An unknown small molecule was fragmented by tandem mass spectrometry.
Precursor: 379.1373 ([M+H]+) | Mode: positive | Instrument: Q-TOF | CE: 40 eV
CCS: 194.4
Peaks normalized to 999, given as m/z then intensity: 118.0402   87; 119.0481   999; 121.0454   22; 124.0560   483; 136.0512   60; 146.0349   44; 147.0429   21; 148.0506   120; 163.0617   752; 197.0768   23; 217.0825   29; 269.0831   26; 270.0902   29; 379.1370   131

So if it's [M+H]+, the molecule itself is 379.1373 - 1.0073 = 378.1300 Da.
Of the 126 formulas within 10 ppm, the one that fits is C21H16F2N4O (+2.1 ppm, RDBE 15).
Interpretation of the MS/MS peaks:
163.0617 C7H7N4O+, loss of C14H10F2
148.0506 C7H6N3O+, loss of C14H11F2N
146.0349 C7H4N3O+, loss of C14H13F2N
124.0560 C7H7FN+, loss of C14H10FN3O
118.0402 C6H4N3+, loss of C15H13F2NO
The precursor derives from N-[1,2-bis(3-fluorophenyl)ethyl]-3H-imidazo[4,5-b]pyridine-6-carboxamide (C21H16F2N4O), SMILES O=C(NC(Cc1cccc(F)c1)c1cccc(F)c1)c1cnc2[nH]cnc2c1.
